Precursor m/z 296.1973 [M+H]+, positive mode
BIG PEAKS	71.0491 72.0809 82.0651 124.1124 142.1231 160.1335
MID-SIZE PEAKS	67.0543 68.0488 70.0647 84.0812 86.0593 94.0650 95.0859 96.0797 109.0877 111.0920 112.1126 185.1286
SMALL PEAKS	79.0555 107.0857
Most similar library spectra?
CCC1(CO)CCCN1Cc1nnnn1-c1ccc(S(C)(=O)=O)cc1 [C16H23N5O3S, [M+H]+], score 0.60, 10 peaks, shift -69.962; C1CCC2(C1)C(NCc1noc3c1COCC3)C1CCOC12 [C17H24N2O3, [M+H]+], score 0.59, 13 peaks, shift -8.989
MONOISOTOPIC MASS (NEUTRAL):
295.1896
Which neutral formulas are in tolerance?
C15H25N3O3 (+1.5 ppm), C14H30ClNO3 (-4.7 ppm), C8H22FN9O2 (+6.7 ppm), C15H28ClF2N (+7.4 ppm); 14 CHNOPSFCl formulas within 10 ppm
What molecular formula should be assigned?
C15H25N3O3
Exercise: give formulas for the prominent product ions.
160.1335 C8H18NO2+, 142.1231 C8H16NO+, 124.1124 C8H14N+, 72.0809 C4H10N+, 71.0491 C4H7O+
Deduced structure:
CC1(C)CN(C(=O)NCC2(CC#N)CC2)CC(CCO)O1
Which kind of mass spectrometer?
Bruker timsTOF Pro 2
Energy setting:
40 eV
Collision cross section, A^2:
168.9
